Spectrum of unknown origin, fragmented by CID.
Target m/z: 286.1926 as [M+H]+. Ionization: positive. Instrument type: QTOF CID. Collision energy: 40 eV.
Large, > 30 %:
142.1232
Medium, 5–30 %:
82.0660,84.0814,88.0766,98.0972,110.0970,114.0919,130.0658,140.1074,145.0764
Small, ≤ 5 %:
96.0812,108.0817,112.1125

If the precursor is [M+H]+, then M = 286.1926 - 1.0073 = 285.1853 Da.
10 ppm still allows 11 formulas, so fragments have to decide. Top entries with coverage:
C14H24FN3O2 +0.2 ppm, 79%
C15H28NO2P -1.6 ppm, 79%
C16H28ClNO -2.2 ppm, 79%
C17H23N3O +4.2 ppm, 92%
Given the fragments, C17H23N3O is the most plausible formula (+4.2 ppm; RDBE 8).
Candidate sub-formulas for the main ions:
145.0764 C9H9N2+, loss of C8H15NO
142.1232 C8H16NO+, loss of C9H8N2
130.0658 C9H8N+, loss of C8H16N2O
114.0919 C6H12NO+, loss of C11H12N2
110.0970 C7H12N+, loss of C10H12N2O
98.0972 C6H12N+, loss of C11H12N2O
88.0766 C4H10NO+, loss of C13H14N2
84.0814 C5H10N+, loss of C12H14N2O; tetrahydropyridinium (piperidine type)
82.0660 C5H8N+, loss of C12H16N2O
Bond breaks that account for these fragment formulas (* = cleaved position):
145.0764 *Nc1ccnc2ccccc12
142.1232 *C1CCN(CCOC)CC1
130.0658 *c1ccnc2ccccc12
110.0970 *CCN1CCC(*)CC1
Spectrum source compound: COCCN1CCC(Nc2ccnc3ccccc23)CC1, C17H23N3O.
